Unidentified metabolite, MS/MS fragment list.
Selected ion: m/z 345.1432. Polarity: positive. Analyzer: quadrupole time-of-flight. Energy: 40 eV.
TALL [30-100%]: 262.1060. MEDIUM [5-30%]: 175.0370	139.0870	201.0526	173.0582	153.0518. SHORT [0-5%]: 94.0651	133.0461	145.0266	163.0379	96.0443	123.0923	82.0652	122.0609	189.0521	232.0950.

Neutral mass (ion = [M+H]+): 345.1432 - 1.0073 = 344.1359 Da.
71 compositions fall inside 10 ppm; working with C16H19F3N2O3 (+3.3 ppm; RDBE 7).
MS2 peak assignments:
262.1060 C12H15F3NO2+, loss of C4H5NO
201.0526 C10H8F3O+, loss of C6H12N2O2
175.0370 C8H6F3O+, loss of C8H14N2O2
173.0582 C9H8F3+, loss of C7H12N2O3
145.0266 C7H4F3+, loss of C9H16N2O3
139.0870 C7H11N2O+, loss of C9H9F3O2
96.0443 C5H6NO+, loss of C11H14F3NO2
Formula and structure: C16H19F3N2O3; Cc1cc(CN(C)CC(O)COc2ccc(C(F)(F)F)cc2)no1
